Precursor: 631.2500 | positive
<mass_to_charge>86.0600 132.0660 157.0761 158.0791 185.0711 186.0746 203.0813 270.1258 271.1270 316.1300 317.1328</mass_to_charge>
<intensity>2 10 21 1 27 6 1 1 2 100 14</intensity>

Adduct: [2M+H]+
Formula: C16H17N3O4
Precursor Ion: C32H35N6O8+
Fragments: 316.1300 C16H18N3O4+; 185.0711 C11H9N2O+; 157.0761 C10H9N2+
Name: 4-{2-[4-(1H-pyrazol-1-yl)phenyl]acetyl}morpholine-3-carboxylic acid
Smiles: O=C(O)C1COCCN1C(=O)Cc1ccc(-n2cccn2)cc1
Instrument: Bruker timsTOF Pro 2
Collision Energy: stepped 20/40/60 eV
Ccs: 234.2
